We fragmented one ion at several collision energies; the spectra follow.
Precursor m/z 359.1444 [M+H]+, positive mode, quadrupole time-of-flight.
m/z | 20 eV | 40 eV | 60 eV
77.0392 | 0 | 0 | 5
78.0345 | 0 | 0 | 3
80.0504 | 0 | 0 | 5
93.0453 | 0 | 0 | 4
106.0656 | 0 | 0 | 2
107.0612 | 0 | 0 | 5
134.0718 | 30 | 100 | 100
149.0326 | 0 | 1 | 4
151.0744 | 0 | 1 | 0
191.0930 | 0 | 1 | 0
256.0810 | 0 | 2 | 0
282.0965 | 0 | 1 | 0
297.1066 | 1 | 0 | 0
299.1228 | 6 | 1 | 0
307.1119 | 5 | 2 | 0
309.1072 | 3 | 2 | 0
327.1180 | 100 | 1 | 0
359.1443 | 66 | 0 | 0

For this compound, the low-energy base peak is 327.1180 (C13H14F3N6O+) and the high-energy base peak is 134.0718 (C7H8N3+).
Empirical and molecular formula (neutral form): C14H17F3N6O2
Propose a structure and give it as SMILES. COCc1nc2n(n1)CC(NC(=O)Cn1ccc(C(F)(F)F)n1)CC2
